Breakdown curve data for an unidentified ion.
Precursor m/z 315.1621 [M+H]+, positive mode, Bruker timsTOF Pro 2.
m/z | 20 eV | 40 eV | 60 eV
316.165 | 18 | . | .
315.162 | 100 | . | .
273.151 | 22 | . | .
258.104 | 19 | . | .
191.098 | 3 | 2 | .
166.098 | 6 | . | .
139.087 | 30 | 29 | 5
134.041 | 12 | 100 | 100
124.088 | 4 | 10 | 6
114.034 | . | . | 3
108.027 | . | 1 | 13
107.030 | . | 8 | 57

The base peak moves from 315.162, C17H20FN4O+, at the lowest energy to 134.041, C8H5FN+, at the highest.
1. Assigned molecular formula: C17H19FN4O
2. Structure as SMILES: Cc1nnc(C2CCCN(Cc3ccc(F)c(C#N)c3)C2C)o1
